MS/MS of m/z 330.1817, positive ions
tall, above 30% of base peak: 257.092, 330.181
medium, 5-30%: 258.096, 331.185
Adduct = [M+H]+
Candidate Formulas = C18H23N3O3 (+1.5 ppm), C15H30ClF2NS (-3.4 ppm), C10H27N5O5S (+3.4 ppm), C13H29F2N3S2 (-8.1 ppm), C12H28ClN3O5 (+8.1 ppm); 35 CHNOPSFCl formulas within 10 ppm
Formula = C18H23N3O3
Fragments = 257.092 C14H13N2O3+
Neutral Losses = C4H11N (diethylamine) to 257.092
Smiles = CCN(CC)CCNC(=O)c1cccc(NC(=O)c2ccco2)c1
Instrument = Bruker timsTOF Pro 2
Collision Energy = 20 eV
Ccs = 185.5
